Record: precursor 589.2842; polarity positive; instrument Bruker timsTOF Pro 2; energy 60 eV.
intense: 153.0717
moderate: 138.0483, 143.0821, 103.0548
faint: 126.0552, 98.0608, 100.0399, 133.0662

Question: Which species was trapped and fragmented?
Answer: [2M+H]+
Question: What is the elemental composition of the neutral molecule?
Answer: C15H19FN2O3
Question: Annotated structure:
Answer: COc1ccc(F)cc1C(C)NC(=O)C1CC(=O)N(C)C1
Question: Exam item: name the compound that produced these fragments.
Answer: N-[1-(5-fluoro-2-methoxyphenyl)ethyl]-1-methyl-5-oxopyrrolidine-3-carboxamide
